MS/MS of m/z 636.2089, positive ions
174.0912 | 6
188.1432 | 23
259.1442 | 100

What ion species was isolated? [M+H]+
Empirical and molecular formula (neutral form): C29H32F3N5O6S
Fragment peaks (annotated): 259.1442 C15H19N2O2+, 188.1432 C13H18N+, 174.0912 C11H12NO+
Substructures: lactam, imide, sulfonamide, urea, benzene ring, piperidine, trifluoromethyl
Molecular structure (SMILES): Cc1cc(N2C(=O)NC(=O)C2(C)C)cc(C)c1CCS(=O)(=O)N1CCC2(CC1)N=C(c1ccc(OC(F)(F)F)cc1)NC2=O
Which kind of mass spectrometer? Orbitrap ID-X
Collision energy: NCE 45%
